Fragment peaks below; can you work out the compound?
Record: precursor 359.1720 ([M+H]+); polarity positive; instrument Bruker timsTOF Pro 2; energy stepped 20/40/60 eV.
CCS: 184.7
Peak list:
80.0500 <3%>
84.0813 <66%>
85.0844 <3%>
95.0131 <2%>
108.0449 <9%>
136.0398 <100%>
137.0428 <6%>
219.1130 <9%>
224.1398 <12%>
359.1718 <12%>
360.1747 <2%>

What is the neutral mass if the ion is [M+H]+? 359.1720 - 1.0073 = 358.1647 Da.
How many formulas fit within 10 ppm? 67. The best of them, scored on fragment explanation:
C11H22N10O2S -0.2 ppm, 98%
C15H23FN4O5 -1.5 ppm, 98%
C18H22N4O4 +1.7 ppm, 98%
C16H27N2O5P -2.9 ppm, 98%
C13H23ClN8O2 +4.1 ppm, 98%
Equal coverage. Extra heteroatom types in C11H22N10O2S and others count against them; C18H22N4O4 stands (+1.7 ppm, RDBE 10).
Top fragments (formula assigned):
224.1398 C11H18N3O2+, loss of C7H5NO2
219.1130 C12H15N2O2+, loss of C6H8N2O2
136.0398 C7H6NO2+, loss of C11H17N3O2
108.0449 C6H6NO+, loss of C12H17N3O3
84.0813 C5H10N+, loss of C13H13N3O4; tetrahydropyridinium (piperidine type)
Parts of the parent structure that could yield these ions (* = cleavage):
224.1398 *N1CCCCC1c1nnc(C2CCCO2)o1
219.1130 *C1CCCCN1C(=O)c1ccc(O)nc1C
136.0398 *C(=O)c1ccc(O)nc1C
108.0449 *c1ccc(O)nc1C
Hence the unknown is Cc1nc(O)ccc1C(=O)N1CCCCC1c1nnc(C2CCCO2)o1, corresponding to C18H22N4O4.
